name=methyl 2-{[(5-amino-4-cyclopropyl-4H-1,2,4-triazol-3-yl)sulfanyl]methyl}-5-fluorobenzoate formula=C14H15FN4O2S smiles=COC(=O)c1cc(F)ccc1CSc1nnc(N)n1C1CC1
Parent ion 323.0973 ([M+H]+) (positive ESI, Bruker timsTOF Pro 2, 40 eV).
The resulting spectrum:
BIG PEAKS: 109.045 [C7H6F+] 137.040 [C8H6FO+] 167.051 [C9H8FO2+]
CCS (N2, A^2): 169.4
